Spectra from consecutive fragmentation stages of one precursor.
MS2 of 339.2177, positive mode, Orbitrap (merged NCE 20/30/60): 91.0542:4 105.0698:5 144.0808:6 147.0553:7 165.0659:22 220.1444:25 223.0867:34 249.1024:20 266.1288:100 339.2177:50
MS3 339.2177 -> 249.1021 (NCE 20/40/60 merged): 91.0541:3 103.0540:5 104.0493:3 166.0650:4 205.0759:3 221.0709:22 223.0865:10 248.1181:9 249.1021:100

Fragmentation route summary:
C20H27N4O+ -(C4H14N2)-> C16H13N2O+
{"adduct": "[M+H]+", "formula": "C20H26N4O", "smiles": "CCN(CC)C(=O)c1cccnc1N1CCNC(c2ccccc2)C1", "name": "N,N-DIETHYL-2-(3-PHENYLPIPERAZIN-1-YL)PYRIDINE-3-CARBOXAMIDE"}
